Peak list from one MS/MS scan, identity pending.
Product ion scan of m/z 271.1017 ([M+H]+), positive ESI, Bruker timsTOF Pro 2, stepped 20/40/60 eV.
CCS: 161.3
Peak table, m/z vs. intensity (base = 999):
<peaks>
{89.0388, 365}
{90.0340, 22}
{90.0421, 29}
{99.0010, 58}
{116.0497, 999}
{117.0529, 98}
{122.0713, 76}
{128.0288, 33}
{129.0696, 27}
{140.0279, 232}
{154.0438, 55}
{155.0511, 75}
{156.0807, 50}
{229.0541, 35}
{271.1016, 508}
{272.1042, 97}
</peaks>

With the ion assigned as [M+H]+, the free molecule has mass 271.1017 - 1.0073 = 270.0944.
Tolerance 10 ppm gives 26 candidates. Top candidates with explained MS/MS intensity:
C14H14N4S +1.9 ppm, 89%
C11H15FN4OS -2.4 ppm, 88%
C13H16ClFN2O +3.3 ppm, 83%
C12H16FN2O2P +4.0 ppm, 87%
Looks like C14H14N4S is the answer: fragments fit, +1.9 ppm, RDBE 10.
Sub-formulas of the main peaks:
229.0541 C11H9N4S+, loss of C3H6
155.0511 C6H9N3S+, loss of C8H6N
154.0438 C6H8N3S+, loss of C8H7N
140.0279 C5H6N3S+, loss of C9H9N
128.0288 C4H6N3S+, loss of C10H9N
122.0713 C6H8N3+, loss of C8H7NS
116.0497 C8H6N+, loss of C6H9N3S
99.0010 C3H3N2S+, loss of C11H12N2
89.0388 C7H5+, loss of C7H10N4S
Annotation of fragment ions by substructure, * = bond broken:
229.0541 *n1c(C)nnc1SCc1cccc(C#N)c1
155.0511 *Sc1nnc(C)n1CC=C
154.0438 *Sc1nnc(C)n1CC=C
122.0713 *c1nnc(C)n1CC=C
It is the C14H14N4S compound drawn as C=CCn1c(C)nnc1SCc1cccc(C#N)c1.
